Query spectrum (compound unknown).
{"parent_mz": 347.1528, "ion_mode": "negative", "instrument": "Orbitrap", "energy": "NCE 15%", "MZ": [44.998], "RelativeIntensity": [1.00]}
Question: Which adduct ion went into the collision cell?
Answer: [M+HCOO]-
Question: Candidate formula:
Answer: C16H19FN4O
Question: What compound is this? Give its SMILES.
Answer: Cc1cc(CCC(=O)N2CC(Cn3ccnn3)C2)ccc1F
